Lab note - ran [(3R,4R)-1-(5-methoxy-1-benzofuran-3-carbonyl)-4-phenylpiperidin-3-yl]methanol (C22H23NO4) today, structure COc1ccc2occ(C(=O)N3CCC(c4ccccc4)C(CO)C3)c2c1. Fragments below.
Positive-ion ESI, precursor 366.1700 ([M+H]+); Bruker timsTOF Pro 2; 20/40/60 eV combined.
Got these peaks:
119.049 10
147.045 12
160.016 8
174.128 3
175.040 100
348.161 4
366.171 45
Collision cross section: 189.4
